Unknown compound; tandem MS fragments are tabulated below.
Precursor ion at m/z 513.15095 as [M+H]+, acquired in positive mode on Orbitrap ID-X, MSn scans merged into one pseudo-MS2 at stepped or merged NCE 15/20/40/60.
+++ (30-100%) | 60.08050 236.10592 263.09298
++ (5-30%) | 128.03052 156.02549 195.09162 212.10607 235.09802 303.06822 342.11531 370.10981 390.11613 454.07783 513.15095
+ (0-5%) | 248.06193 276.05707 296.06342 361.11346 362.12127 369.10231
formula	C24H22F2N6O3S
smiles	CCN(C)S(=O)(=O)Nc1ccc(F)c(C(=O)c2c[nH]c3ncc(-c4cnc(C5CC5)nc4)cc23)c1F
